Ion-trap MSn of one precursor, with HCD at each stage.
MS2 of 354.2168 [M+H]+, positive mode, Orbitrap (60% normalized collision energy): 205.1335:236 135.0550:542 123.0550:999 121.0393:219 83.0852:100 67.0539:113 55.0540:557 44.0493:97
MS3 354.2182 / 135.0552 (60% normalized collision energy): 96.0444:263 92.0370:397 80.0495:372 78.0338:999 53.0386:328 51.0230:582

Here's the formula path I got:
C21H28N3O2+, minus C14H21NO gives C7H7N2O+
Formula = C21H27N3O2
Smiles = CCC(CC)(CO)CNc1ncccc1C(=O)N1CCc2ccccc21
